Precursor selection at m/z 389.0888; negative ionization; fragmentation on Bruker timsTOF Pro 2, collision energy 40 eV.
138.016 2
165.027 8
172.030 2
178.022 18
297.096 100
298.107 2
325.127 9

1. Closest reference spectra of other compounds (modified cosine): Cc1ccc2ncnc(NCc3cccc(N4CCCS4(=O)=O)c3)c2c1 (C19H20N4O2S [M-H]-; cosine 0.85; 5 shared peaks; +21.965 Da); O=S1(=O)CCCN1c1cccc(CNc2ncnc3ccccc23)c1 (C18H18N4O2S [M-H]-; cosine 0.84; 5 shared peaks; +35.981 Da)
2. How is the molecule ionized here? [M-H]-
3. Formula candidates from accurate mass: C18H16F2N4O2S (-0.3 ppm), C17H23FO5S2 (-2.6 ppm), C10H17F3N6O5S (+7.1 ppm), C14H22ClF3N2O3S (-7.9 ppm), C13H22ClF2N2O5P (+9.7 ppm); 184 CHNOPSFCl formulas within 10 ppm
4. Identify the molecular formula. C18H16F2N4O2S
5. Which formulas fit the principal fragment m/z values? 325.127 C18H15F2N4-; 297.096 C16H11F2N4-; 178.022 C8H2F2N3-; 165.027 C8H3F2N2-
6. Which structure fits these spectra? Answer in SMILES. O=S1(=O)CCCN1c1ccc(CNc2ncnc3cc(F)c(F)cc23)cc1
